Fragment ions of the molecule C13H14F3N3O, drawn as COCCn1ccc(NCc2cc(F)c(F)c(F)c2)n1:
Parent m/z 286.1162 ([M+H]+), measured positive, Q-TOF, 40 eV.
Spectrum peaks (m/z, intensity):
145.026 999
83.048 226
96.056 219
109.064 155
125.020 25
122.072 25
108.056 23
CCS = 156.9
